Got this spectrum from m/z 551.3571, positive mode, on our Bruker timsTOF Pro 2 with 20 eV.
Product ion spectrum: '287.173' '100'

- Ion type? [2M+Na]+
- Formula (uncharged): C15H24N2O2
- Elemental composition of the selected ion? C30H48N4NaO4+
- Annotated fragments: 287.173 C15H24N2NaO2+
